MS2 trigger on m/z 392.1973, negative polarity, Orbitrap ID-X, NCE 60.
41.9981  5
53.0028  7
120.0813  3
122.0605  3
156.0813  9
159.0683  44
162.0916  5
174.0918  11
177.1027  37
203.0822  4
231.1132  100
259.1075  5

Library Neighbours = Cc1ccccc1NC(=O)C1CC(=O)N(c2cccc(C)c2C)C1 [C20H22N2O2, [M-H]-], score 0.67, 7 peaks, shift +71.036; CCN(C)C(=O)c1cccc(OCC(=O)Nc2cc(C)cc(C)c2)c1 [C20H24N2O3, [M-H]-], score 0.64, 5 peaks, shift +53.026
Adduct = [M-H]-
Neutral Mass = 393.2052
Candidate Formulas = C23H27N3O3 (-1.7 ppm), C23H30ClF2N (+2.8 ppm), C21H26F3N3O (+4.5 ppm); 31 CHNOPSFCl formulas within 5 ppm
Formula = C23H27N3O3
Name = N-{4-[(dimethylcarbamoyl)methyl]phenyl}-1-(2-ethylphenyl)-5-oxopyrrolidine-3-carboxamide
Smiles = CCc1ccccc1N1CC(C(=O)Nc2ccc(CC(=O)N(C)C)cc2)CC1=O
